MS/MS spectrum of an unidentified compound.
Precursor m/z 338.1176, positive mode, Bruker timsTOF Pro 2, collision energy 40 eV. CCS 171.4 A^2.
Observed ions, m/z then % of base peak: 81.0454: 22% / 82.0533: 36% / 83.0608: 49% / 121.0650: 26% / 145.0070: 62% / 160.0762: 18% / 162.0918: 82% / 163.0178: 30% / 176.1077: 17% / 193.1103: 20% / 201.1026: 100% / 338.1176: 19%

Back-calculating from [M+H]+, 338.1176 - 1.0073 yields a neutral mass of 337.1103 Da.
My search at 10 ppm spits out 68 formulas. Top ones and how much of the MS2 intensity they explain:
C15H19N3O4S +2.1 ppm, 100%
C11H18F2N5O3P -3.6 ppm, 100%
C9H20N7O3PS +5.1 ppm, 100%
Coverage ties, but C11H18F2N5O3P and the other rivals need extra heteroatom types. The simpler C15H19N3O4S is right (+2.1 ppm; RDBE 8).
The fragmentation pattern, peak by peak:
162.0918 C10H12NO+, loss of C5H8N2O3S
145.0070 C4H5N2O2S+, loss of C11H15NO2
121.0650 C8H9O+, loss of C7H11N3O3S
83.0608 C4H7N2+, loss of C11H13NO4S
82.0533 C4H6N2+, loss of C11H14NO4S
Fragment-to-structure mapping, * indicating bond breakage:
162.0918 *c1cccc(C2CN(*)CCO2)c1
145.0070 *S(=O)(=O)c1cn(C)cn1
121.0650 *C(*)c1cccc(OC)c1
83.0608 *c1cn(C)cn1
The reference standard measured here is 2-(3-methoxyphenyl)-4-[(1-methyl-1H-imidazol-4-yl)sulfonyl]morpholine, C15H19N3O4S, COc1cccc(C2CN(S(=O)(=O)c3cn(C)cn3)CCO2)c1.
